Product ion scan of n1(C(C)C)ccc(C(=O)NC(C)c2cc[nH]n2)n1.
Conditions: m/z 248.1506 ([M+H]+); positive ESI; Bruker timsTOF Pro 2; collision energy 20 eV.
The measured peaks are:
strong (>30%): 95.0611 137.0715 154.0980
medium (5-30%): 95.0248
